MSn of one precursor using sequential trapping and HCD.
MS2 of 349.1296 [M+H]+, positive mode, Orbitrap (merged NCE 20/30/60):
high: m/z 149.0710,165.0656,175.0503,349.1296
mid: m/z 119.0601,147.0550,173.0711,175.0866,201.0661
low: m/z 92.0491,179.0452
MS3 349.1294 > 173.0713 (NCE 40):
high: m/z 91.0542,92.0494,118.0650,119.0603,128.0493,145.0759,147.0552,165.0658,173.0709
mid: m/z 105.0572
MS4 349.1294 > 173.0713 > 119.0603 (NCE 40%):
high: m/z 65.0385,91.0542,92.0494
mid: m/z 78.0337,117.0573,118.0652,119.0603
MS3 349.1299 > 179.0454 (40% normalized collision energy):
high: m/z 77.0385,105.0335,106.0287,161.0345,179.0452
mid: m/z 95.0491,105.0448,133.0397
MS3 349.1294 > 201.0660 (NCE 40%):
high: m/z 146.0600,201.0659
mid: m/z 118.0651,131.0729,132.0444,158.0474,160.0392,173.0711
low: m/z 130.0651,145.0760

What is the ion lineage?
C19H17N4O3+ -(C9H8N2O2)-> C10H9N2O+ -(C3H2O)-> C7H7N2+
C19H17N4O3+ -(C8H8N2O)-> C11H9N2O2+
1. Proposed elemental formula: C19H16N4O3
2. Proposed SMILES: Cc1ccc(NC(=O)c2ccc3[nH]c(=O)n(C)c3c2)cc1-c1ncco1
